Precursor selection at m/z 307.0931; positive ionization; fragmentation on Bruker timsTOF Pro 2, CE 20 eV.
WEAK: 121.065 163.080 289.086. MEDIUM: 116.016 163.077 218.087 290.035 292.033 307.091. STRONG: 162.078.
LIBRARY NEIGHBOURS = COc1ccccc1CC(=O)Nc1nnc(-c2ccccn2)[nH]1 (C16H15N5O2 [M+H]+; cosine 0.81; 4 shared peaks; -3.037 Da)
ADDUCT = [M+H]+
FORMULA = C12H16F2N2O3S
PRECURSOR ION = C12H17F2N2O3S+
RDBE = 5
SMILES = COc1cc(C(=O)NCC2(O)CCC(F)(F)CC2)sn1
